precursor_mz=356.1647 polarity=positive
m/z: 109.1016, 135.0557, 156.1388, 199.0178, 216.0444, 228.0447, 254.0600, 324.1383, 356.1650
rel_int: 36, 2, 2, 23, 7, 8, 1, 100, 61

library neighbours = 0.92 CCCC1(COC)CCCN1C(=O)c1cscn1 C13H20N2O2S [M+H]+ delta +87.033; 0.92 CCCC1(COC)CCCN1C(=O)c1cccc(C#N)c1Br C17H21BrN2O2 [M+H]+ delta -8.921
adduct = [M+H]+
neutral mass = 355.1566
formula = C16H25N3O4S
neutral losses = CH4O (methanol) to 324.1383
smiles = CCCC1(COC)CCCN1C(=O)c1ccc(S(=O)(=O)NC)nc1
name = 5-[2-(methoxymethyl)-2-propylpyrrolidine-1-carbonyl]-N-methylpyridine-2-sulfonamide
instrument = Bruker timsTOF Pro 2
collision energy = 20 eV
ccs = 187.3
